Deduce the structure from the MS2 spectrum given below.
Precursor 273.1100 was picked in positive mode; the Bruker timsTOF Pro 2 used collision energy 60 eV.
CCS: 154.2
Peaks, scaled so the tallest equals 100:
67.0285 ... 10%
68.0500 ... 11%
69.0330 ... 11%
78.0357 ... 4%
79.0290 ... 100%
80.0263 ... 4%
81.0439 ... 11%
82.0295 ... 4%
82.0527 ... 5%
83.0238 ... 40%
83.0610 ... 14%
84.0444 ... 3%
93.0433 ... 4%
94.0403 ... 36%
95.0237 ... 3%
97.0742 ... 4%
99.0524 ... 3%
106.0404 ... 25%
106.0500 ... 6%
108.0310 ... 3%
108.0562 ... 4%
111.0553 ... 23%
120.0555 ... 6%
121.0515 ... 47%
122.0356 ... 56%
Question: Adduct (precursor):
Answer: [M+H]+
Question: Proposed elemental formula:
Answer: C12H12N6O2
Question: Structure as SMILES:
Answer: c1(-c2noc(CCCc3nc(C)no3)n2)cnccn1
